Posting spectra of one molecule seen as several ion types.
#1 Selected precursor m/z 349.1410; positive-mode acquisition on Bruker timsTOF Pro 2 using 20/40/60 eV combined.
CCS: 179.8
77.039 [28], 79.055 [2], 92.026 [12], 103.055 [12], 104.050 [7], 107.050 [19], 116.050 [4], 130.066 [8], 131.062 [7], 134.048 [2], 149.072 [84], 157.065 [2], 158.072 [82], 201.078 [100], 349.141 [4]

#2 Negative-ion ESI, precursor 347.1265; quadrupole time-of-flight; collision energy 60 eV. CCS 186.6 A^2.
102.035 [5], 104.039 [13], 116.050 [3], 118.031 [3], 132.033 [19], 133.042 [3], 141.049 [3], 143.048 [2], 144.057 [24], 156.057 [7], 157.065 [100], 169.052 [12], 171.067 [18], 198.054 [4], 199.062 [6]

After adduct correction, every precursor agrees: 348.1337 from 349.1410 as [M+H]+; 348.1338 from 347.1265 as [M-H]-.
{"formula": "C18H16N6O2", "fragments": "from the [M-H]- precursor, 171.067 C9H7N4-; 156.057 C9H6N3-; 144.057 C8H6N3-; 133.042 C7H5N2O-; 102.035 C7H4N-", "smiles": "COc1cccc(-c2noc(NCc3cccc(-c4nnc[nH]4)c3)n2)c1"}
